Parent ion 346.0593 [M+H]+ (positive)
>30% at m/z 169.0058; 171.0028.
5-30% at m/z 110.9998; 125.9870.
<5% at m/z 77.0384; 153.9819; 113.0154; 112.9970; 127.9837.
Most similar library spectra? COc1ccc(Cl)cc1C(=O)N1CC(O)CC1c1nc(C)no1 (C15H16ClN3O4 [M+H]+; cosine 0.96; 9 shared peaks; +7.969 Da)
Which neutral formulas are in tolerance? C16H12ClN3O4 (+1.1 ppm), C9H18Cl2N5O3P (-1.2 ppm), C14H16FNO4S2 (+4.5 ppm), C15H15ClF2NO2P (+6.7 ppm); 102 CHNOPSFCl formulas within 10 ppm
From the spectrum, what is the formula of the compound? C16H12ClN3O4
Q: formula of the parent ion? C16H13ClN3O4+
Which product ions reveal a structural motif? 77.0384 = phenyl
Substructures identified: amide; methoxy; benzene ring; aryl chloride
SMILES: COc1cc(Cl)ccc1C(=O)Nc1cccc(-c2noc(=O)[nH]2)c1
Which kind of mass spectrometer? Bruker timsTOF Pro 2
CE: 40 eV
CCS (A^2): 185.9
